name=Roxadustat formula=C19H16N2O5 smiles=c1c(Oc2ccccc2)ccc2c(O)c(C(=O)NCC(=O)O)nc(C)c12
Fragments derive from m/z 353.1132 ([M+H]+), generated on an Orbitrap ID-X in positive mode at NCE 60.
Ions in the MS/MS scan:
65.0384 -- 45 "C5H5+"
111.0438 -- 38
116.0493 -- 49
129.0571 -- 63 "C9H7N+"
159.0679 -- 33 "C10H9NO+"
179.0857 -- 46
181.0649 -- 48
194.0966 -- 51 "C14H12N+"
195.0806 -- 497
207.0807 -- 81
222.0918 -- 1000 "C15H12NO+"
237.0789 -- 113 "C15H11NO2+"
238.0867 -- 35 "C15H12NO2+"
250.0868 -- 219 "C16H12NO2+"
252.1025 -- 60 "C16H14NO2+"
268.0976 -- 61
